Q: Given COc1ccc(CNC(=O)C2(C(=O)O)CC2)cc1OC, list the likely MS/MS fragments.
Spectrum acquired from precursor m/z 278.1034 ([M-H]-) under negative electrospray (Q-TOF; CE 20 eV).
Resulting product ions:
123.0452=0.03
148.0404=0.03
150.0564=0.45
204.0667=0.10
219.0908=0.54
234.1142=1.00
278.1040=0.24
